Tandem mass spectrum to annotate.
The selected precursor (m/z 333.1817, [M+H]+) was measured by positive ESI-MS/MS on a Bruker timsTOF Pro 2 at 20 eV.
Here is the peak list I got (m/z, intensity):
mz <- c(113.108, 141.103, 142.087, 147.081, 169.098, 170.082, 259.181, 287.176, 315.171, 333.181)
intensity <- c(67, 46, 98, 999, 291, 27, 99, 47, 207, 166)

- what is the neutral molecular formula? C18H24N2O4
- Top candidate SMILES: CCCc1ccc(C(=O)NC2CCCCN(CC(=O)O)C2=O)cc1
- Best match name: 2-[2-oxo-3-(4-propylbenzamido)azepan-1-yl]acetic acid
